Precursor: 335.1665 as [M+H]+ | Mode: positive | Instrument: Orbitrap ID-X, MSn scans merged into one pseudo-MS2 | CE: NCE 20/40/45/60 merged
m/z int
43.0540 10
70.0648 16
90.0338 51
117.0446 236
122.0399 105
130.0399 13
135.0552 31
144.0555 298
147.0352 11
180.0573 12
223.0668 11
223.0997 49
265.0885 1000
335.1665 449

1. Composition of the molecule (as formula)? C20H19FN4
2. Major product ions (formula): 265.0885 C15H10FN4+
3. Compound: 2-(4-fluorophenyl)-1-pentyl-1H-imidazo[4,5-b]quinoxaline
4. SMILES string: c1cc(-c2nc3nc4ccccc4nc3n2CCCCC)ccc1F
